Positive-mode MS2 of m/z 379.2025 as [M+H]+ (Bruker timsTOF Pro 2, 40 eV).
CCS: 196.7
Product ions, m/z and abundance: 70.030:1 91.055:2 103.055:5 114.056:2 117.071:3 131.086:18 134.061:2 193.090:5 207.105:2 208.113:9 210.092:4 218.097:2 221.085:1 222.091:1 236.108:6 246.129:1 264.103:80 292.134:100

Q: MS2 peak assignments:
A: 292.134 C19H18NO2+; 264.103 C17H14NO2+; 131.086 C10H11+
Q: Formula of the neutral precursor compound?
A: C23H26N2O3
Q: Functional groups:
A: amide; benzene ring; morpholine
Q: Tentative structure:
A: Cc1ccc(C(=O)N2CCOCC2)cc1NC(=O)C1(c2ccccc2)CCC1
